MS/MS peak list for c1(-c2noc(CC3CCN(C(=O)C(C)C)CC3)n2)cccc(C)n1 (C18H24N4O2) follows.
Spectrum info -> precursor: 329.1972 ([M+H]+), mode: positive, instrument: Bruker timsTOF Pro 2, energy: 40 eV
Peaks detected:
259.156 100
134.072 63
82.065 36
178.098 14
126.091 14
119.061 6
92.050 5
329.199 4
216.113 4
83.049 3
185.108 3
176.082 3
242.129 2
CCS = 171.3
